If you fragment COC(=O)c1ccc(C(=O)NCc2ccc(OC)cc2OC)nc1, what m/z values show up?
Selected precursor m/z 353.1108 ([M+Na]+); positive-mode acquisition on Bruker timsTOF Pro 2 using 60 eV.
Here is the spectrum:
77.0365 3
77.0387 8 C6H5+
78.0428 8
78.0460 17 C6H6+
91.0547 40 C7H7+
106.0390 4
107.0456 7
121.0657 100 C8H9O+
152.0796 20
337.1211 2
